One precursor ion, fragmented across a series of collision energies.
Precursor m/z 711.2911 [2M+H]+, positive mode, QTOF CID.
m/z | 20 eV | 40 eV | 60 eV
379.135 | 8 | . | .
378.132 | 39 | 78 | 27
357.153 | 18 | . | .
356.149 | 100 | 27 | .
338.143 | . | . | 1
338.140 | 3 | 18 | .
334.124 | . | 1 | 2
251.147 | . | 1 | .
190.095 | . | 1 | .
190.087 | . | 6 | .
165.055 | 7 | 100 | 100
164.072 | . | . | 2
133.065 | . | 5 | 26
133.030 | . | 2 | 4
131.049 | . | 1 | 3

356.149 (C20H22NO5+) is most intense at low collision energy but is overtaken by 165.055 (C9H9O3+) at high collision energy.
Fragmentation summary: 356.149 C20H22NO5+, 338.140 C20H20NO4+, 165.055 C9H9O3+, 133.065 C9H9O+
Anyone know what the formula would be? C20H21NO5
Proposed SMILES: c1(CNC(=O)CC2OCCc3ccccc32)ccc(OC)c(C(=O)O)c1
